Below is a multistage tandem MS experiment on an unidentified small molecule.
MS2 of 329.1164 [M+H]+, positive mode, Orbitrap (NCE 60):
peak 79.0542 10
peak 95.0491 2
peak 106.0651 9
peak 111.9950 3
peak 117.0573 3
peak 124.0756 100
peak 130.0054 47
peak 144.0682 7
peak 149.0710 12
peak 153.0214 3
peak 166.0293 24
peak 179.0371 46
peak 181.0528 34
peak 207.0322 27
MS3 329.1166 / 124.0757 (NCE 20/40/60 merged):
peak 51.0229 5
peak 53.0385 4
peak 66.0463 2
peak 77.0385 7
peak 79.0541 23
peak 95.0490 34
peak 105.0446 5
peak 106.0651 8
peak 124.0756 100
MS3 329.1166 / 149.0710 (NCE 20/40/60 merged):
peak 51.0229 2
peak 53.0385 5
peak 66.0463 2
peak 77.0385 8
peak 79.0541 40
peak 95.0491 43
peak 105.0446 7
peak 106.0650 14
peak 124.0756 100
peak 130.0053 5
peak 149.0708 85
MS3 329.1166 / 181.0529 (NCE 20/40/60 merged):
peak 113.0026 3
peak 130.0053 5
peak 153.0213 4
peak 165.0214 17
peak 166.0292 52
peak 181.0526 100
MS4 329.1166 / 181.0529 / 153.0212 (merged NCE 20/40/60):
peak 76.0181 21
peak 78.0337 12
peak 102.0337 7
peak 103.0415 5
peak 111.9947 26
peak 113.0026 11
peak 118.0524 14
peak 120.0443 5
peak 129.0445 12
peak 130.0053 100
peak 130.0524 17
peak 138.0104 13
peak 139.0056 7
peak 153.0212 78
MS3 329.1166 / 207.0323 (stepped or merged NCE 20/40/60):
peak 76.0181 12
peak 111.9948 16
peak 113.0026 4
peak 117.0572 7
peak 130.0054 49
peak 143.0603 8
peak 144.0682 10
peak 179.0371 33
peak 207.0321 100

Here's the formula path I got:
C17H18ClN4O+, minus C9H9ClN2 gives C8H9N2O+
C17H18ClN4O+, minus C8H8N2O gives C9H10ClN2+, minus C2H4 gives C7H6ClN2+
C17H18ClN4O+, minus C7H10N2 gives C10H8ClN2O+
1. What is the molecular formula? C17H17ClN4O
2. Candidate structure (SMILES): n1ccc(C)cc1CNC(=O)c1c(CC)nc2ccc(Cl)cn12
